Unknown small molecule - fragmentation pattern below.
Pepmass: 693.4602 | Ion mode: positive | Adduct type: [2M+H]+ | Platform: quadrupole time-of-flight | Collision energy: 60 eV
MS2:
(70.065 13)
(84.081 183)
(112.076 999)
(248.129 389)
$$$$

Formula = C20H30N2O3
Smiles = c1cc(CNC2CCCCC2)cc(OC)c1OCC(=O)N1CCCC1
Name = 2-{4-[(cyclohexylamino)methyl]-2-methoxyphenoxy}-1-(pyrrolidin-1-yl)ethan-1-one
